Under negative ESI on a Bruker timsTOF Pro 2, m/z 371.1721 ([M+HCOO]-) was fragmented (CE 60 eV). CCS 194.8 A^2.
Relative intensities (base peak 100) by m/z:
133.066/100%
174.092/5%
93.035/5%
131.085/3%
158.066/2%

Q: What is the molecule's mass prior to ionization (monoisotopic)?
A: 326.1743
Q: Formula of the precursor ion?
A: C19H23N4O4-
Q: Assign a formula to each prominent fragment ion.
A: 174.092 C11H12NO-, 133.066 C9H9O-
Q: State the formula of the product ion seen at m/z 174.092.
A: C11H12NO-
Q: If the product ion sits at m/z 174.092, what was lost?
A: C8H11N3O3
Q: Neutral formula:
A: C18H22N4O2
Q: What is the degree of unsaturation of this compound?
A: 10
Q: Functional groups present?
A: urea, benzene ring, furan, pyrazole
Q: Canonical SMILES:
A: Cc1cc(CNC(=O)NC(C)c2oc3ccccc3c2C)n(C)n1
